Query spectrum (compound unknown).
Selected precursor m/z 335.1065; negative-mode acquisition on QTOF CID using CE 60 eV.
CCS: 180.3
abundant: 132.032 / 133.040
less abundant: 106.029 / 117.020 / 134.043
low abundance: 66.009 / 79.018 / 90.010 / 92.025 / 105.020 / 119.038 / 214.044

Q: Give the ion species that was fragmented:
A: [M-H]-
Q: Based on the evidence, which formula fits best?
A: C17H13FN6O
Q: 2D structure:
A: Fc1cc(CNc2ncnc3nc[nH]c23)ccc1Oc1cccnc1
